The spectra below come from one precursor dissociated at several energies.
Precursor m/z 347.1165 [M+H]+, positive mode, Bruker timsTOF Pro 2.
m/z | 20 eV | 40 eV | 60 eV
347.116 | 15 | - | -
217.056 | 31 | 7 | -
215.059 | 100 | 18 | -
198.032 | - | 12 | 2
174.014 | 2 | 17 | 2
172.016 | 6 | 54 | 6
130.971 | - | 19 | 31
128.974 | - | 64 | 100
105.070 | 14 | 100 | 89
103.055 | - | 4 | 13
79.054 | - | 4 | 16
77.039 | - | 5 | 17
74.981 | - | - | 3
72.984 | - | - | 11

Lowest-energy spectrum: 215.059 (C9H12ClN2O2+) on top. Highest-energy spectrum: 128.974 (C5H2ClO2+) on top.
Identify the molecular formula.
C18H19ClN2O3
Structure, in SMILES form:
Cc1ccc(CC(=O)N2CCN(C(=O)c3ccc(Cl)o3)CC2)cc1
So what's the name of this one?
1-[4-(5-chlorofuran-2-carbonyl)piperazin-1-yl]-2-(4-methylphenyl)ethan-1-one
